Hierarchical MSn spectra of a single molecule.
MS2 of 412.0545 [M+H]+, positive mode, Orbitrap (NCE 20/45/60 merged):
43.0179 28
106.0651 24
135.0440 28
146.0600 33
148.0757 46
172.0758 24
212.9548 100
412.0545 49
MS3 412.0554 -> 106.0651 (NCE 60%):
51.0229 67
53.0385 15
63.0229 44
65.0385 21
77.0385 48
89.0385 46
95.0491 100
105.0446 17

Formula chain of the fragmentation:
C21H19BrNO3+ -(C14H11BrO3)-> C7H8N+
{"formula": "C21H18BrNO3", "name": "GPR30 Agonist, G-1", "smiles": "CC(=O)c1ccc2c(c1)C1C=CCC1C(c1cc3c(cc1Br)OCO3)N2"}
